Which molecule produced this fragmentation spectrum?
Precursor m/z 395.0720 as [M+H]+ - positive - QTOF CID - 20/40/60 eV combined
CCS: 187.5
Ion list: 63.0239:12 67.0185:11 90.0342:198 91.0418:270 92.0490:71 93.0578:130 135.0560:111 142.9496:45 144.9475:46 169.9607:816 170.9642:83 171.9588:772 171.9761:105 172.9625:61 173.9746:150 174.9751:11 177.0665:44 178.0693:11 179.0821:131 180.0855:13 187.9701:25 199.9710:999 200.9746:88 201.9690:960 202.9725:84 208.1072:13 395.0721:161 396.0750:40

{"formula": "C16H19BrN4O3", "smiles": "COc1ncc(Br)cc1CNC(=O)c1n[nH]c2c1CC(C)OC2C"}
